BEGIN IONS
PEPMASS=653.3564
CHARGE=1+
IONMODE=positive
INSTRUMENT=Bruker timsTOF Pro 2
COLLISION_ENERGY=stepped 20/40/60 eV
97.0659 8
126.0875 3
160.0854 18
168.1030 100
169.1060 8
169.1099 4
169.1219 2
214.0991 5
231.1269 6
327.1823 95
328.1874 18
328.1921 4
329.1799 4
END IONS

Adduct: [2M+H]+
Neutral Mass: 326.1743
Formula: C18H22N4O2
Fragments: 327.1823 C18H23N4O2+; 214.0991 C12H12N3O+; 168.1030 C9H14NO2+; 160.0854 C9H10N3+; 97.0659 C6H9O+
Rdbe: 10
Groups: amide, benzene ring, pyrazole
Smiles: O=C(CCNC(=O)C1CCCC1)Nc1cccc(-c2ccn[nH]2)c1
